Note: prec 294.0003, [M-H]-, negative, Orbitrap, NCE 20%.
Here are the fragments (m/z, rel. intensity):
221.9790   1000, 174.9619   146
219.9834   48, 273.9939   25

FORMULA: C10H11ClFNO4S
SMILES: c1(S(=O)(=O)N(C)CCC(=O)O)ccc(Cl)cc1F
